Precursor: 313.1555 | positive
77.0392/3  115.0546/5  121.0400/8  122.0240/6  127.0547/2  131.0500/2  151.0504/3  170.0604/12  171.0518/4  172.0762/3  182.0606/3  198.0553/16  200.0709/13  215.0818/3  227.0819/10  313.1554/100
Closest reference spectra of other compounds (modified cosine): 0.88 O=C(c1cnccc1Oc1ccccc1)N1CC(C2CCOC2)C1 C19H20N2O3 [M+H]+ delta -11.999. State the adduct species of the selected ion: [M+H]+. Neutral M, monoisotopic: 312.1474. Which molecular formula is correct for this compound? C18H20N2O3. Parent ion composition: C18H21N2O3+. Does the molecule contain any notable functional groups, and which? amide, alcohol, benzene ring, pyridine. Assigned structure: CC(C)(O)C1CN(C(=O)c2cnccc2Oc2ccccc2)C1. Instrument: Bruker timsTOF Pro 2. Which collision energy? stepped 20/40/60 eV. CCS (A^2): 180.8.
